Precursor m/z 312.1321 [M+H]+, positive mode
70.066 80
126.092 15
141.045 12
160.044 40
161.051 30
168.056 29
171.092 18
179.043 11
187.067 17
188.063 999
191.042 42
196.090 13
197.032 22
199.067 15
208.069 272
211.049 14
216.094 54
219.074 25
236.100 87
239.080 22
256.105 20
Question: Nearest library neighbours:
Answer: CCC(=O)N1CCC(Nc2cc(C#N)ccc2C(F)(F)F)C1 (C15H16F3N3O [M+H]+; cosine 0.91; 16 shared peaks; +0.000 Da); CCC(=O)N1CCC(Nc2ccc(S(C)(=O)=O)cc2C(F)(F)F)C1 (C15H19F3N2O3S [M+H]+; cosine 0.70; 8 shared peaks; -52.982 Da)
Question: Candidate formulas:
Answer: C15H16F3N3O (+0.9 ppm), C17H20ClF2N (-1.3 ppm), C9H21N5O5S (-4.9 ppm); 36 CHNOPSFCl formulas within 10 ppm
Question: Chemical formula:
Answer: C15H16F3N3O
Question: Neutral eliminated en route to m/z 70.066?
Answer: C11H9F3N2O
Question: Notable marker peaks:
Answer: 70.066 = pyrrolinium (proline/pyrrolidine immonium)
Question: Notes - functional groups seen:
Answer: amide, aniline nitrogen, nitrile, benzene ring, pyrrolidine, trifluoromethyl
Question: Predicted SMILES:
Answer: CCC(=O)N1CCC(Nc2ccc(C(F)(F)F)c(C#N)c2)C1
Question: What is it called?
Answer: 5-[(1-propanoylpyrrolidin-3-yl)amino]-2-(trifluoromethyl)benzonitrile
Question: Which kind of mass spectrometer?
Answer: Bruker timsTOF Pro 2
Question: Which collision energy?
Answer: 40 eV
Question: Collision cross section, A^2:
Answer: 172.3
